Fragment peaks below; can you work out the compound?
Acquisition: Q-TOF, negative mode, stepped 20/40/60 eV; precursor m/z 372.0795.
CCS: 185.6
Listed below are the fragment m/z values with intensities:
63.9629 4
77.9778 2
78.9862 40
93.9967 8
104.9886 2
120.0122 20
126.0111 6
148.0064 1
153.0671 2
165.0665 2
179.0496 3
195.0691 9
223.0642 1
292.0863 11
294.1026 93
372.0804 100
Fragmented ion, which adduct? [M-H]-. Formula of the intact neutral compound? C15H20ClN3O4S. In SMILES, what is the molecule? CC(NS(C)(=O)=O)C(=O)N(C)C1CCN(c2ccccc2Cl)C1=O.
